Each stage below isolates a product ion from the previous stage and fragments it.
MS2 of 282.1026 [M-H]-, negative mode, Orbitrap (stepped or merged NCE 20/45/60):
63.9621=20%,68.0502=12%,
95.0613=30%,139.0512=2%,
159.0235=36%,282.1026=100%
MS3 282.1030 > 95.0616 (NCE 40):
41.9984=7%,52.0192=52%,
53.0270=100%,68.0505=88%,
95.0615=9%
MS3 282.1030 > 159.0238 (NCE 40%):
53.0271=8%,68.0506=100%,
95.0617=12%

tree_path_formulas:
C11H16N5O2S- -(C6H9N3O2S)-> C5H7N2-
C11H16N5O2S- -(C6H9N3)-> C5H7N2O2S-
MolecularFormula:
C11H17N5O2S
Structure, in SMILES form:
CCc1nn(C)cc1NS(=O)(=O)c1c(C)cnn1C
